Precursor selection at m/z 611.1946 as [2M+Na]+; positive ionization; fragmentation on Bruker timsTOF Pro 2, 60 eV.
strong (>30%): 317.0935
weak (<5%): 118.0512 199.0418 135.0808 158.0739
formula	C14H18N2O3S
name	1-(4-methoxy-2,5-dimethylbenzenesulfonyl)-3,5-dimethyl-1H-pyrazole
smiles	COc1cc(C)c(S(=O)(=O)n2nc(C)cc2C)cc1C
